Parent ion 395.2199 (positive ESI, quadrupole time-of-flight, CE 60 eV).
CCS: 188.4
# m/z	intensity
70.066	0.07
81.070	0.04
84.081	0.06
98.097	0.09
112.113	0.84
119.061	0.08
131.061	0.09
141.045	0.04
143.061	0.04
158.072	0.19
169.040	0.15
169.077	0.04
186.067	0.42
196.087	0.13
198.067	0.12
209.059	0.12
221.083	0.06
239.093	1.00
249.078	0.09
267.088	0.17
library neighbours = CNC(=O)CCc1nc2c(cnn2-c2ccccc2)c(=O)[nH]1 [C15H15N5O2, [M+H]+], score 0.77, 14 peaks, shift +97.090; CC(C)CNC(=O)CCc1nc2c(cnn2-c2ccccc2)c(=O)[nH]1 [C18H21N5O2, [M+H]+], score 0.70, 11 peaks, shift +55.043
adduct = [M+H]+
formula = C21H26N6O2
diagnostic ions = 70.066 = pyrrolinium (proline/pyrrolidine immonium)
smiles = CC1CCC(CNC(=O)CCc2nc3c(cnn3-c3ccccc3)c(=O)[nH]2)N1C
